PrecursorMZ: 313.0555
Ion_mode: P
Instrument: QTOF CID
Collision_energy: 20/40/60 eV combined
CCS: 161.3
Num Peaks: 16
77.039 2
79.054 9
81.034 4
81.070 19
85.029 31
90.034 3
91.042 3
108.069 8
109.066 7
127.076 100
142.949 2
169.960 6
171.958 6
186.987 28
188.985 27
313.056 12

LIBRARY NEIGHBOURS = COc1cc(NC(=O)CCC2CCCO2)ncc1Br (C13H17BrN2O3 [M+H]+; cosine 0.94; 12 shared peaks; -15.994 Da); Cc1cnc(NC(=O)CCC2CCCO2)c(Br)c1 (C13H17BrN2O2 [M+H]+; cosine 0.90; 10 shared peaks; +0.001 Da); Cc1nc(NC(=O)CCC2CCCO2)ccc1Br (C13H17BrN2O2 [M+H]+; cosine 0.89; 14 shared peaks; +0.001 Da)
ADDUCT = [M+H]+
FORMULA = C13H17BrN2O2
RDBE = 6
SMILES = Cc1cc(NC(=O)CCC2CCCO2)ncc1Br
